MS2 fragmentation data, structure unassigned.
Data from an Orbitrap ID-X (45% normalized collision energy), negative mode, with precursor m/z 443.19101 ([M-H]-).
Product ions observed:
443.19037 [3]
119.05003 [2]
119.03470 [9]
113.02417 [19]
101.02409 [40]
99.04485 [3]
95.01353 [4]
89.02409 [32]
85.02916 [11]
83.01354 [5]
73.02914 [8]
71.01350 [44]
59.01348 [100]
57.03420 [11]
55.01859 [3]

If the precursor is [M-H]-, then M = 443.19101 + 1.0073 = 444.1983 Da.
86 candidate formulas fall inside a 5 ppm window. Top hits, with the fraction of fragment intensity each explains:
C18H24N10O4 +0.2 ppm, 100%
C22H33FO6S +0.2 ppm, 100%
C21H32O10 -2.8 ppm, 100%
Rather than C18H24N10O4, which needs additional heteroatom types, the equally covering C21H32O10 is selected (-2.8 ppm, RDBE 6).
Interpretation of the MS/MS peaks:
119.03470 C4H7O4-, loss of C17H24O6
113.02417 C5H5O3-, loss of C16H26O7; hexuronic-acid or hexose ring fragment
101.02409 C4H5O3-, loss of C17H26O7
89.02409 C3H5O3-, loss of C18H26O7
85.02916 C4H5O2-, loss of C17H26O8
73.02914 C3H5O2-, loss of C18H26O8
71.01350 C3H3O2-, loss of C18H28O8
59.01348 C2H3O2-, loss of C19H28O8; acetate or sugar cross-ring ion
57.03420 C3H5O-, loss of C18H26O9
Observed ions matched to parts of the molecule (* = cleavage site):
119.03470 *OC(CO)C(O)C(*)O
101.02409 *C(O)C(O)C(*)CO
85.02916 *C(C)=CC(=O)O
73.02914 *C(O)C(*)CO
Formula C21H32O10 - structure CC(C=CC1(O)C2(C)COC1(C)CC(OC1OC(CO)C(O)C(O)C1O)C2)=CC(=O)O.
NP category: Terpenoids > Apocarotenoids > Apocarotenoids(ε-)
Reported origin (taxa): Juniperus phoenicea
